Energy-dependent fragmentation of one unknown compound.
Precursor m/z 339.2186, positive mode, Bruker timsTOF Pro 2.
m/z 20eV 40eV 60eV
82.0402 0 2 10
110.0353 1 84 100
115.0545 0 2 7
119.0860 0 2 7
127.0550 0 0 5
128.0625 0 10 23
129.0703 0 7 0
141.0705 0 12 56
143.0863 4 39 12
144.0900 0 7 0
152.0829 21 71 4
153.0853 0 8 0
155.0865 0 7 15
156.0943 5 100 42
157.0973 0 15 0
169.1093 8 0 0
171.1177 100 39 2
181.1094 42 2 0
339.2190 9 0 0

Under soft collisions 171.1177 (C13H15+) leads; under hard collisions 110.0353 (C4H4N3O+) leads.
1. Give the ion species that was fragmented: [M+H]+
2. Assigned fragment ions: 181.1094 C8H13N4O+, 171.1177 C13H15+, 156.0943 C12H12+, 155.0865 C12H11+, 152.0829 C7H10N3O+, 143.0863 C11H11+, 141.0705 C11H9+, 128.0625 C10H8+
3. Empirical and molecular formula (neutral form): C20H26N4O
4. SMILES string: Cc1cc(C)cc(C2=CCN(C(=O)Nc3ccn(C(C)C)n3)CC2)c1
5. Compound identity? 4-(3,5-dimethylphenyl)-N-[1-(propan-2-yl)-1H-pyrazol-3-yl]-1,2,3,6-tetrahydropyridine-1-carboxamide
